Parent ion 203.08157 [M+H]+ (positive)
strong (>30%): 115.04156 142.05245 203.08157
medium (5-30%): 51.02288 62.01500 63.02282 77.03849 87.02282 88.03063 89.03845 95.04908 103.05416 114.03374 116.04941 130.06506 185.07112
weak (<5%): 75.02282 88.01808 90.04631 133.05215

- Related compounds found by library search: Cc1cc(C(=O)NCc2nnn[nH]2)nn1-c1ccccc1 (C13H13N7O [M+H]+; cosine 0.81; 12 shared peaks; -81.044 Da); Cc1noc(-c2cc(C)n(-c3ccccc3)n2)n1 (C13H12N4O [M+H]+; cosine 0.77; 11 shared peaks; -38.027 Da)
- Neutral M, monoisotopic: 202.0742
- Formula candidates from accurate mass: C11H10N2O2 (+0.3 ppm), C8H14ClF3 (+3.4 ppm), C6H13F3N2S (-4.3 ppm), C6H11ClN6 (+4.6 ppm)
- Best-fit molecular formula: C11H10N2O2
- What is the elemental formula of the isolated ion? C11H11N2O2+
- Major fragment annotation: 185.07112 C11H9N2O+, 142.05245 C9H6N2+, 77.03849 C6H5+, 75.02282 C6H3+
- Which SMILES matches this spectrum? Cc1cc(C(=O)O)nn1-c1ccccc1
- MS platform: Orbitrap ID-X, MSn scans merged into one pseudo-MS2
- Energy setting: NCE 20/40/60 merged
